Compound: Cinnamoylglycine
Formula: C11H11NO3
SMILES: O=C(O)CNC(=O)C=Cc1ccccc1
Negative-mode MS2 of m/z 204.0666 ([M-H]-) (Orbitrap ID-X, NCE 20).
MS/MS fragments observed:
{160.077, 100} C10H10NO- / {130.066, 44} C9H8N- / {204.066, 14} C11H10NO3- / {41.998, 13} CNO- / {117.071, 10} / {132.082, 7} C9H10N-
